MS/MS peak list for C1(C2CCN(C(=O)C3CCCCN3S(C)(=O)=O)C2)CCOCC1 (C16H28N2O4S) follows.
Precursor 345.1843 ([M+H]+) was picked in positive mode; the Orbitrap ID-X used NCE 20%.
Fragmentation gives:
156.138 149
162.058 999
262.111 213
267.207 24
345.184 391
